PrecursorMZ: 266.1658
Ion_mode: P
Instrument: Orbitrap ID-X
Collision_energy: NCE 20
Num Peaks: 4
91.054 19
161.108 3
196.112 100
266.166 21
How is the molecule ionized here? [M+H]+. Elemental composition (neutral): C17H19N3. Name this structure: antazoline. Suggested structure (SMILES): c1ccc(CN(CC2=NCCN2)c2ccccc2)cc1.
